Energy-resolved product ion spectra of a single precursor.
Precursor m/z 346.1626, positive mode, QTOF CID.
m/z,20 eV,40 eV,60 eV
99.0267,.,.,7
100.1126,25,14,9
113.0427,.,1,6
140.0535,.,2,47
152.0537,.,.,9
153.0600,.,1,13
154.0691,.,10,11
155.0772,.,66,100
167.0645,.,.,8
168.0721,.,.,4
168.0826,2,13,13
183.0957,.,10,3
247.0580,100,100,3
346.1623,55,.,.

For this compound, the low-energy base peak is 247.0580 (C9H15N2O2S2+) and the high-energy base peak is 155.0772 (C8H13NS+).
What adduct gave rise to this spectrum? [M+H]+
Key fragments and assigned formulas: 247.0580 C9H15N2O2S2+, 183.0957 C9H15N2S+, 168.0826 C9H14NS+, 155.0772 C8H13NS+, 154.0691 C8H12NS+, 153.0600 C8H11NS+, 140.0535 C7H10NS+, 100.1126 C6H14N+
Formula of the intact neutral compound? C15H27N3O2S2
Resolved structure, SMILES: CC1CCCN(S(=O)(=O)NCCc2nc(C(C)(C)C)cs2)C1
